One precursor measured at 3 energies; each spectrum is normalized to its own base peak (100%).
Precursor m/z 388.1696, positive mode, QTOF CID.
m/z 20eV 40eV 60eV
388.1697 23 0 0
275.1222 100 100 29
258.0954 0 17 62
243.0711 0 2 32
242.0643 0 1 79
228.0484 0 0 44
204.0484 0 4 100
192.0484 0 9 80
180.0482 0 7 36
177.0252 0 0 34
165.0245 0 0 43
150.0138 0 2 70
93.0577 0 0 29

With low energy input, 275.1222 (C15H19N2OS+) is the prominent product ion; with high energy input, 204.0484 (C11H10NOS+) is.
Question: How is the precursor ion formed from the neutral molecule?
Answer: [M+H]+
Question: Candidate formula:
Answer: C20H25N3O3S
Question: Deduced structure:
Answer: COc1ccccc1-c1csc(C2CCN(C(=O)C(C)NC(C)=O)CC2)n1
